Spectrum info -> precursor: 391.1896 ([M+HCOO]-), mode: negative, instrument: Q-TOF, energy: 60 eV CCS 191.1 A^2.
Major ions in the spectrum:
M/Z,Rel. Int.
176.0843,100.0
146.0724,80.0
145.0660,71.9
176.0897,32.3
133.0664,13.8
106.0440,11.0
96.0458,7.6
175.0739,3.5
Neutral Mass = 346.1893
Precursor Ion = C20H27N2O6-
Fragments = 176.0843 C11H12O2-, 146.0724 C10H10O-, 145.0660 C10H9O-, 133.0664 C9H9O-, 106.0440 C7H6O-, 96.0458 C5H6NO-
Formula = C19H26N2O4
Rdbe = 8
Groups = amide; lactam; methoxy; benzene ring
Smiles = COc1ccc(C2(CNC(=O)C3CCC(=O)NC3)CCOCC2)cc1
